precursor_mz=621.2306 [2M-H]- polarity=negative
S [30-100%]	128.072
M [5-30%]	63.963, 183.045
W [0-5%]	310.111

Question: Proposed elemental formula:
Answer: C15H21NO4S
Question: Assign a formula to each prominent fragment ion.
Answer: 128.072 C6H10NO2-; 63.963 O2S-
Question: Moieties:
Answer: carboxylic acid; sulfonamide; benzene ring; piperidine
Question: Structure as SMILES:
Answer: CCc1ccc(CS(=O)(=O)N2CCCCC2C(=O)O)cc1
Question: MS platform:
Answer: Bruker timsTOF Pro 2
Question: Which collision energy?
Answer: 60 eV
Question: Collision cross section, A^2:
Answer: 242.0
